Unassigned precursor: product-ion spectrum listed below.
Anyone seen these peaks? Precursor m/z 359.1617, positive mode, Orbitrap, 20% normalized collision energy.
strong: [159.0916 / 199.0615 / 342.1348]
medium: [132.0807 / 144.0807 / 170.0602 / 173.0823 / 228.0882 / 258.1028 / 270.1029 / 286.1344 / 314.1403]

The [M+H]+ assignment implies a neutral mass of 359.1617 - 1.0073 = 358.1544 Da.
38 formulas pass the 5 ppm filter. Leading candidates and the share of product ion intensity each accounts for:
C12H20ClFN10 -0.2 ppm, 88%
C20H18N6O +0.6 ppm, 100%
C16H23FN2O6 +1.1 ppm, 84%
C20H26N2S2 +1.9 ppm, 76%
C17H19FN6O2 -2.6 ppm, 75%
Only C20H18N6O explains m/z 314.1403, assigning it to C19H16N5+; C12H20ClFN10 does not.
C20H18N6O was retained as the molecular formula: +0.6 ppm, RDBE 15, best fragment agreement.
Interpretation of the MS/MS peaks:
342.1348 C20H16N5O+, loss of ammonia (H3N)
314.1403 C19H16N5+, loss of formamide (or NH3 + CO) (CH3NO)
228.0882 C11H10N5O+, loss of C9H9N
199.0615 C10H7N4O+, loss of C10H12N2
173.0823 C9H9N4+, loss of C11H10N2O
170.0602 C11H8NO+, loss of C9H11N5
159.0916 C10H11N2+, loss of C10H8N4O; tryptophan immonium
144.0807 C10H10N+, loss of C10H9N5O
132.0807 C9H10N+, loss of C11H9N5O
Suggested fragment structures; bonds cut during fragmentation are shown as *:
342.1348 *C(Cc1c[nH]c2ccccc12)C(=O)NN=Cc1ccc2nccnc2c1
228.0882 *C(N)C(=O)NN=Cc1ccc2nccnc2c1
199.0615 *C(=O)NN=Cc1ccc2nccnc2c1
173.0823 *NN=Cc1ccc2nccnc2c1
Chemical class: Organoheterocyclic compounds > Indoles and derivatives > Tryptamines and derivatives
Hit: Rhosin, C20H18N6O, NC(Cc1c[nH]c2ccccc12)C(=O)NN=Cc1ccc2nccnc2c1
